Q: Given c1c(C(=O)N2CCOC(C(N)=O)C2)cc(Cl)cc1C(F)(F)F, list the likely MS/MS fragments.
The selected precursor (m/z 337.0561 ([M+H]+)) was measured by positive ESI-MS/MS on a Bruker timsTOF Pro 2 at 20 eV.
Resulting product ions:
>30%: 292.0350 337.0566
5-30%: 206.9826
<5%: 250.0252
CCS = 171.4
